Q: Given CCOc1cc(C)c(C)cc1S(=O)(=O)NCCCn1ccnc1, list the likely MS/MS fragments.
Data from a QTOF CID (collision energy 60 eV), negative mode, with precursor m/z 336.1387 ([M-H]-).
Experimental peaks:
(63.9617,4),(67.0307,11),(119.0489,2),(119.0521,5),(120.0571,3),(121.0664,100),(136.0534,18),(182.0267,32),(200.0393,3)
Collision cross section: 183.0
